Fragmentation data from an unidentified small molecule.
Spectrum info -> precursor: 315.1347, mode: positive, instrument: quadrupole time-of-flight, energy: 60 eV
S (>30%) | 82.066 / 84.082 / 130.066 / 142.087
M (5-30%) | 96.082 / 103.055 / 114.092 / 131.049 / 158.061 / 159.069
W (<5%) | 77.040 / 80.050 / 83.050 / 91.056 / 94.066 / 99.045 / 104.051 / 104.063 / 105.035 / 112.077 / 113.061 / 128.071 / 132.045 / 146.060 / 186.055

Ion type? [M+H]+
Molecular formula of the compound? C17H18N2O4
Structure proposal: CC1(C(=O)O)CCN(C(=O)Cn2ccc(=O)c3ccccc32)C1
